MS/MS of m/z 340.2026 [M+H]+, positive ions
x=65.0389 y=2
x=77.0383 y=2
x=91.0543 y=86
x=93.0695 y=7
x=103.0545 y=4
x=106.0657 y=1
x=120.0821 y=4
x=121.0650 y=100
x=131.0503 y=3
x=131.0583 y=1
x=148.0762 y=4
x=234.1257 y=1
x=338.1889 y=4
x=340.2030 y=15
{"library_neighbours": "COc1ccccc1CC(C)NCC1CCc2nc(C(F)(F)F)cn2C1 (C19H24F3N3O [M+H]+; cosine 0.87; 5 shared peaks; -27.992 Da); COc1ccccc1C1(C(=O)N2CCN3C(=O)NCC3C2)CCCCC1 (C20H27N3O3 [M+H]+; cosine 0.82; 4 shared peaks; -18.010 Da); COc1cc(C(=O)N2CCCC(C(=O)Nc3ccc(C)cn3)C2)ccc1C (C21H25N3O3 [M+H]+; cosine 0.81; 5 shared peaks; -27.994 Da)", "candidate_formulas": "C15H28F3N3S (-0.8 ppm), C20H25N3O2 (+1.9 ppm), C10H26FN9OS (-3.5 ppm), C17H29ClF3N (+3.7 ppm), C18H24F3N3 (+9.1 ppm); 29 CHNOPSFCl formulas within 10 ppm", "formula": "C20H25N3O2", "smiles": "CCN1C(=O)CC(CNCc2ccccc2OC)C1c1cccnc1", "instrument": "Bruker timsTOF Pro 2", "collision_energy": "20/40/60 eV combined", "ccs": "181.2"}
